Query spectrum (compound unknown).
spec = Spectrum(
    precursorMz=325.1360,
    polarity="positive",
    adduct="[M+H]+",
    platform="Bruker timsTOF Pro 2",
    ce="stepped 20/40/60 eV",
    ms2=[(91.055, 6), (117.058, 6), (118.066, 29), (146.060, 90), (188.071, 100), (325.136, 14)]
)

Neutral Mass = 324.1285
Precursor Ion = C16H19F2N2O3+
Fragments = 188.071 C11H10NO2+; 146.060 C9H8NO+; 118.066 C8H8N+; 117.058 C8H7N+; 91.055 C7H7+
Diagnostic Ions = 91.055 = benzyl/tropylium
Formula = C16H18F2N2O3
Rdbe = 8
Groups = amide; alcohol; benzene ring; pyrrolidine
Smiles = CC(=O)N1CCc2cc(C(=O)N3CC(F)(F)CC3CO)ccc21
